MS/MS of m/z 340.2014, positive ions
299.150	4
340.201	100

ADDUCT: [M+H]+
FORMULA: C20H25N3O2
INSTRUMENT: Orbitrap ID-X
COLLISION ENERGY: 15% (normalized)
